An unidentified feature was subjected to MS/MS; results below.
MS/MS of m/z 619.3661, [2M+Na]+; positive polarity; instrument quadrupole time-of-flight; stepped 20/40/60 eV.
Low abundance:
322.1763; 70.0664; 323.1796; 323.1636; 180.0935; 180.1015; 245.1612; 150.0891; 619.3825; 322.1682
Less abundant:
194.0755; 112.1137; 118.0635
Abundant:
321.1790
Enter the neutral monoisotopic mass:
298.1893
What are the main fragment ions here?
321.1790 C15H26N2NaO4+, 118.0635 C6H9NNa+, 112.1137 C7H14N+, 70.0664 C4H8N+
Q: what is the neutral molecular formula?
C15H26N2O4
Count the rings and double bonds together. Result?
4
Annotated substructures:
carboxylic acid; amide; methoxy; tertiary amine; piperidine; pyrrolidine
Annotated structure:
COCC1(C(=O)O)CCCN1C(=O)CN1CCC(C)CC1
Which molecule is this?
2-(methoxymethyl)-1-[2-(4-methylpiperidin-1-yl)acetyl]pyrrolidine-2-carboxylic acid
